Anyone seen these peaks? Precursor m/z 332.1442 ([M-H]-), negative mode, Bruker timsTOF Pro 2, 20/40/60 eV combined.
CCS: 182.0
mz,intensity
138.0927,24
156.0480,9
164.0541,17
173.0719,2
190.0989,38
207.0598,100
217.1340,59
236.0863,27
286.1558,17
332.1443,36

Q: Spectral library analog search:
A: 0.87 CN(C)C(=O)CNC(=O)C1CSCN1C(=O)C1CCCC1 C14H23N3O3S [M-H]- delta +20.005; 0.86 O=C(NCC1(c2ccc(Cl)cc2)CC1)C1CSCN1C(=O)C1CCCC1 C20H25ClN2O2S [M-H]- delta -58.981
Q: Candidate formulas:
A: C17H23N3O2S (+1.1 ppm), C12H26F3N3S2 (-1.6 ppm), C22H20FNO (-4.3 ppm), C10H20FN9OS (+5.8 ppm), C18H24NO3P (+6.3 ppm); 46 CHNOPSFCl formulas within 10 ppm
Q: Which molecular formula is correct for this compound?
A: C17H23N3O2S
Q: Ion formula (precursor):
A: C17H22N3O2S-
Q: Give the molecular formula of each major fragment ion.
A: 236.0863 C11H14N3OS-, 207.0598 C10H11N2OS-, 190.0989 C10H12N3O-, 164.0541 C9H10NS-, 138.0927 C8H12NO-
Q: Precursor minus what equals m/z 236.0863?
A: C6H8O
Q: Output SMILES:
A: Cc1ccc(CNC(=O)C2CSCN2C(=O)C2CCCC2)cn1
